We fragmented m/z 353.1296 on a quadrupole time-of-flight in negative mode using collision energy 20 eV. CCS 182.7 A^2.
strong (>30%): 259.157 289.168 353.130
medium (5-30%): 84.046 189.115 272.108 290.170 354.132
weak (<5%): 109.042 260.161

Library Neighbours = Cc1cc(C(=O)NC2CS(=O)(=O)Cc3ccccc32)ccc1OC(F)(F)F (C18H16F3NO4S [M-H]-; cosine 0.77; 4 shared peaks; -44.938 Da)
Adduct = [M-H]-
Formula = C15H22N4O4S
Fragments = 272.108 C11H18N3O3S-; 84.046 C4H6NO-
Smiles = Cc1nn(C)c(C)c1C1OCCC1CNS(=O)(=O)Cc1ccon1
